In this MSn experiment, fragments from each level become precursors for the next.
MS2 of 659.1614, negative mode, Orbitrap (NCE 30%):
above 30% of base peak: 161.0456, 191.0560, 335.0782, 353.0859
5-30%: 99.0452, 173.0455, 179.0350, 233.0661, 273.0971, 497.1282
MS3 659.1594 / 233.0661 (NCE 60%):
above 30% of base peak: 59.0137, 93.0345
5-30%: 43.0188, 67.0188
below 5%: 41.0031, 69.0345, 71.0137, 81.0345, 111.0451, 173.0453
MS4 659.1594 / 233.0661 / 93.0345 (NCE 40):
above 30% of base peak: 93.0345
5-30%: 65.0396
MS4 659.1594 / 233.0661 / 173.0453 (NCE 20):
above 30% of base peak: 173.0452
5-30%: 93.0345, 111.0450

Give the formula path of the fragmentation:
C31H31O16-, minus C22H18O9 gives C9H13O7-, minus C3H8O6 gives C6H5O-
C31H31O16-, minus C22H18O9 gives C9H13O7-, minus C2H4O2 gives C7H9O5-
{"adduct": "[M-H]-", "formula": "C31H32O16", "name": "4-O-(4-Carboxy-3-hydroxy-3-methylbutanoyl)-3,5-di-O-caffeoylquinic acid", "smiles": "CC(O)(CC(=O)O)CC(=O)OC1C(OC(=O)C=Cc2ccc(O)c(O)c2)CC(O)(C(=O)O)CC1OC(=O)C=Cc1ccc(O)c(O)c1"}
